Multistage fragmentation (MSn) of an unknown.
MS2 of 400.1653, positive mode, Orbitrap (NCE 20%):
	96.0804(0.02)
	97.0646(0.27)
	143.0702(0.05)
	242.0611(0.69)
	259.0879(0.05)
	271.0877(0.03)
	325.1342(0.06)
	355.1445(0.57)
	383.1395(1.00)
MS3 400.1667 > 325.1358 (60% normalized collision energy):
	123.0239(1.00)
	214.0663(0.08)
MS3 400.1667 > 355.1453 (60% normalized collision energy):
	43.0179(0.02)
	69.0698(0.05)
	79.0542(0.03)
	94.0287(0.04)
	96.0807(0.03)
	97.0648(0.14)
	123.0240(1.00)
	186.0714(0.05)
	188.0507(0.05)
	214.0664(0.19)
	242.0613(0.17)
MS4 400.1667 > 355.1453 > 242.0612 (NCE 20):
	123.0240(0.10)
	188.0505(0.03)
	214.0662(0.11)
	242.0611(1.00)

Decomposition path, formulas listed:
C21H23FN3O4+ -(C2H5NO2)-> C19H18FN2O2+
C21H23FN3O4+ -(CH3NO)-> C20H20FN2O3+ -(C6H11NO)-> C14H9FNO2+
Question: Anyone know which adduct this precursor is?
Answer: [M+H]+
Question: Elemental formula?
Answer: C21H22FN3O4
Question: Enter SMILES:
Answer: NC(=O)C1(CNC(=O)c2cccc(NC(=O)c3ccc(F)cc3)c2)CCOCC1
